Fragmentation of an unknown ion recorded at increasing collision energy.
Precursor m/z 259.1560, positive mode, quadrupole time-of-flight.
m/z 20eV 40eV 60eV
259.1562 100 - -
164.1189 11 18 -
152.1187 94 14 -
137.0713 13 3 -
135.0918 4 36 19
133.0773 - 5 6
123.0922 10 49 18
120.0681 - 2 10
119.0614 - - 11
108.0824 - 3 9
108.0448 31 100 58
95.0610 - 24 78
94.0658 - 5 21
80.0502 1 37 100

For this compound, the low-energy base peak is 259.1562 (C14H19N4O+) and the high-energy base peak is 80.0502 (C5H6N+).
What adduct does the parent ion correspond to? [M+H]+. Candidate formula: C14H18N4O. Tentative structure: Cn1cc(C2CCN(Cc3ncccc3O)C2)cn1.
